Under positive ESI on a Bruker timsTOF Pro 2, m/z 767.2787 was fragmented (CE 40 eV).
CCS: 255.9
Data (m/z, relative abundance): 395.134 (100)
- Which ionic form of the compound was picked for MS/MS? [2M+Na]+
- Monoisotopic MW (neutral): 372.1449
- So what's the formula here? C21H19F3N2O
- Annotate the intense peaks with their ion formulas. 395.134 C21H19F3N2NaO+
